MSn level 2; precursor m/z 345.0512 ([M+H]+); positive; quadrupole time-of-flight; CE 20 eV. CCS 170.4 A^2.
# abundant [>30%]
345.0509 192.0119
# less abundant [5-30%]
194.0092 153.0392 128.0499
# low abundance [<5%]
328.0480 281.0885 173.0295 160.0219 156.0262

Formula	C17H10F2N2O2S
Smiles	c1ccnc2c(S(=O)(=O)Nc3c(F)cc(C#C)cc3F)cccc12
